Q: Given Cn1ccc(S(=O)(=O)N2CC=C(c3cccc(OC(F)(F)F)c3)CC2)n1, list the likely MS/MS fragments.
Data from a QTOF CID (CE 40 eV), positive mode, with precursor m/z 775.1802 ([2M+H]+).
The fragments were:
145.0075 20
162.0307 11
174.0334 100
176.0280 7
Ion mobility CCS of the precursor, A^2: 249.9
